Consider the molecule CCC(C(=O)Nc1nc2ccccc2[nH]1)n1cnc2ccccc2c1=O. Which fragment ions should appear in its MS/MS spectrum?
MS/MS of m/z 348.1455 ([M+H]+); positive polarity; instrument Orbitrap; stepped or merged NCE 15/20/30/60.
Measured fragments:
ABUNDANT: 215.0815 [C12H11N2O2+]	187.0866 [C11H11N2O+]	134.0711 [C7H8N3+] | LESS ABUNDANT: 129.0444 [C8H5N2+]	348.1451 [C19H18N5O2+]	147.0551 [C8H7N2O+] | LOW ABUNDANCE: 41.0384 [C3H5+]	159.0551 [C9H7N2O+]	104.0491	144.0806
